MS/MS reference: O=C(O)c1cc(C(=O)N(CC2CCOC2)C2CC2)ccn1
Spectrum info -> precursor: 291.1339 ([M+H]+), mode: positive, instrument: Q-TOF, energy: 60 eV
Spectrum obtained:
- s [over 30%]: 78.034 [C5H4N+] 91.055 [C7H7+] 117.058 [C8H7N+] 118.065 [C8H8N+]
- m [5 to 30%]: 77.039 [C6H5+] 80.050 [C5H6N+] 83.050 [C5H7O+] 89.039 92.050 [C6H6N+] 93.058 [C6H7N+] 94.066 [C6H8N+] 104.050 [C7H6N+] 106.029 [C6H4NO+] 106.065 [C7H8N+] 108.044 [C6H6NO+] 115.055 116.050 [C8H6N+] 120.045 [C7H6NO+] 130.065 [C9H8N+] 146.061 [C9H8NO+]
Collision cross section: 167.0
